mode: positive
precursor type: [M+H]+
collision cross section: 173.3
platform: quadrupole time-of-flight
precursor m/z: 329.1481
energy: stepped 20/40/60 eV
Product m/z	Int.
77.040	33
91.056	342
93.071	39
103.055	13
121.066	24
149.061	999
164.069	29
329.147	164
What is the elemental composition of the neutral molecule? C16H19F3N2O2. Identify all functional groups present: amide; methoxy; secondary amine; benzene ring; piperidine; pyrrolidine; trifluoromethyl. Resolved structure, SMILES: COc1cccc(C(=O)NCC23CNCC2(C(F)(F)F)C3)c1C.
